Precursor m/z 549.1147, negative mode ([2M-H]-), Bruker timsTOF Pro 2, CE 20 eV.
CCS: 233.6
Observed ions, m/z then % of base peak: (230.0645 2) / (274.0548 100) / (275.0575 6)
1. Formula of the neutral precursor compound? C14H13NO3S
2. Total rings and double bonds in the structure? 9
3. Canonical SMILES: CC(C(=O)Nc1cccc(C(=O)O)c1)c1ccsc1
